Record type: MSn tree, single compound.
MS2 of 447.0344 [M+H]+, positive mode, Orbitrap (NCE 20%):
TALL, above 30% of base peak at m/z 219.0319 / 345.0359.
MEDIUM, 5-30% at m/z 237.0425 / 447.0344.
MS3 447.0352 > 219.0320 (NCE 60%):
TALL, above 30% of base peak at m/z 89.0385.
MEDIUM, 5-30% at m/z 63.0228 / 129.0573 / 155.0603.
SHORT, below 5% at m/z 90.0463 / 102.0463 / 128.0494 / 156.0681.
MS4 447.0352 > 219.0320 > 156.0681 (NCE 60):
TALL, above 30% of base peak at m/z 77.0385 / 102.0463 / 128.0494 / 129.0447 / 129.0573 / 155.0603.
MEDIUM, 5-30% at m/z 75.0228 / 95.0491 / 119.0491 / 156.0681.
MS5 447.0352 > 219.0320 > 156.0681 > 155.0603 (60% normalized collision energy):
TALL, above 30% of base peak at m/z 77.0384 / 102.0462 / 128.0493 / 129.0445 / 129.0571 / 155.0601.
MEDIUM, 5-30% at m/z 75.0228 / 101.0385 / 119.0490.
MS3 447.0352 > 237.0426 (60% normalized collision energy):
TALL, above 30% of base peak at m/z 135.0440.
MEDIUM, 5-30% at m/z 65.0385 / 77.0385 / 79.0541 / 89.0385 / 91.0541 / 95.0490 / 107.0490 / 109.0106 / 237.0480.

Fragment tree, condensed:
C19H16ClN4O3S2+ -(C8H8N2O2S2)-> C11H8ClN2O+ -(CClO)-> C10H8N2+ -(H)-> C10H7N2+
Question: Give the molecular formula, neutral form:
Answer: C19H15ClN4O3S2
Question: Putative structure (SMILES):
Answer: CS(=O)(=O)c1ccc2nc(NC(=O)c3cccc(Cn4cc(Cl)cn4)c3)sc2c1
